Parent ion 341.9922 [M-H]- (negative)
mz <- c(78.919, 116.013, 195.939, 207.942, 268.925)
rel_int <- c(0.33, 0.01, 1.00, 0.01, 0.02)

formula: C12H14BrN3O2S
diagnostic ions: 78.919 = bromide
smiles: COc1ccc(-c2nnc(SCCCO)[nH]2)cc1Br
instrument: Bruker timsTOF Pro 2
collision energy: 60 eV
ccs: 172.8
